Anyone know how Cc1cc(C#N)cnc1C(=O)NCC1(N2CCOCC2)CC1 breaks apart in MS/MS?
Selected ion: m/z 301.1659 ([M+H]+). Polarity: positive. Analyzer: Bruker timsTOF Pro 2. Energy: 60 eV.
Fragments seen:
68.050:9 "C4H6N+"
70.066:8 "C4H8N+"
82.065:11 "C5H8N+"
84.081:22 "C5H10N+"
86.060:10 "C4H8NO+"
90.034:21 "C6H4N+"
94.065:6 "C6H8N+"
96.081:6 "C6H10N+"
97.076:31 "C5H9N2+"
100.076:36 "C5H10NO+"
112.076:100 "C6H10NO+"
117.045:51 "C7H5N2+"
128.107:12 "C7H14NO+"
140.108:7 "C8H14NO+"
